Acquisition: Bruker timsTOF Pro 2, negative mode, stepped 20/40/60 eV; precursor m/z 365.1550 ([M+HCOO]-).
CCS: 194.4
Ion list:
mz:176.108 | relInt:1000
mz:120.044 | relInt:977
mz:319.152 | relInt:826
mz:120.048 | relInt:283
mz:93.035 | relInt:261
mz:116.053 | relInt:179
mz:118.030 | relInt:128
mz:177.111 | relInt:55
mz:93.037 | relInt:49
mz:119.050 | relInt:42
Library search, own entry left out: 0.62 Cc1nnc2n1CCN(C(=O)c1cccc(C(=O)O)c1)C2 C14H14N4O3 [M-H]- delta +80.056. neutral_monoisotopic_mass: 320.1558. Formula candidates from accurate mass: C17H21F5 (+1.4 ppm), C15H29O3PS (-2.2 ppm), C17H24N2O2S (+3.0 ppm), C18H25O3P (+8.3 ppm); 36 CHNOPSFCl formulas within 10 ppm. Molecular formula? C17H24N2O2S. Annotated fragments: 176.108 C11H14NO-; 120.044 C7H6NO-; 118.030 C7H4NO-; 116.053 C5H10NS-; 93.035 C6H5O-. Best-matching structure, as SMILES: c1cccc2c1C(NC(=O)NC1CCSCC1)CC(C)(C)O2.
